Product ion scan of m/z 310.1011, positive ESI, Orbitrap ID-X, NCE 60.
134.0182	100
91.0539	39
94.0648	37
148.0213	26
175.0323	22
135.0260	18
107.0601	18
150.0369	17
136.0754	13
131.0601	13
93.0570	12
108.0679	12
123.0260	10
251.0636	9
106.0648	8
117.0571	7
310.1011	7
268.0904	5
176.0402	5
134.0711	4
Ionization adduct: [M+H]+. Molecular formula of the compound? C17H15N3OS. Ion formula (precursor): C17H16N3OS+. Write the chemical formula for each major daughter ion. 251.0636 C15H11N2S+, 175.0323 C9H7N2S+, 136.0754 C8H10NO+, 131.0601 C8H7N2+, 108.0679 C6H8N2+, 107.0601 C6H7N2+, 94.0648 C6H8N+, 93.0570 C6H7N+. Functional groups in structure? amide; aniline nitrogen; benzene ring; thiazole. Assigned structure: CC(=O)Nc1ccc(Nc2nc(-c3ccccc3)cs2)cc1.
